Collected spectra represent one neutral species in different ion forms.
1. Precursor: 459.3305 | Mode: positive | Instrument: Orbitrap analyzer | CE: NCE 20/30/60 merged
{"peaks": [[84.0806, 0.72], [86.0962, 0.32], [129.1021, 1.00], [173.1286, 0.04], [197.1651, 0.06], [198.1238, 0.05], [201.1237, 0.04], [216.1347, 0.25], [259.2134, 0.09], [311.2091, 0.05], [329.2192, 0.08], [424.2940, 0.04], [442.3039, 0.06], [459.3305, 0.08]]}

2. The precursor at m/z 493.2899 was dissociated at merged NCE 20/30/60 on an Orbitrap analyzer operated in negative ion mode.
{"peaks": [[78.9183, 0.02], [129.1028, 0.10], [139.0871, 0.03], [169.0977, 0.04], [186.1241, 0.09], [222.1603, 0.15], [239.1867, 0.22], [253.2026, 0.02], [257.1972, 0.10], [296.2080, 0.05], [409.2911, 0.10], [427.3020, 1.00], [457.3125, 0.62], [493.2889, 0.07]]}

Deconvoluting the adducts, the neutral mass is 458.3232 from 459.3305 as [M+H]+, 458.3205 from 493.2899 as [M+Cl]-.
formula	C21H42N6O5
fragments	from the [M+Cl]- precursor, 457.3125 C21H41N6O5-; 427.3020 C20H39N6O4-; 409.2911 C20H37N6O3-; 239.1867 C12H23N4O-; 222.1603 C12H20N3O-
smiles	CC(C)CC(N)C(=O)NC(CO)C(=O)NC(CCCCN)C(=O)NC(CC(C)C)C(N)=O
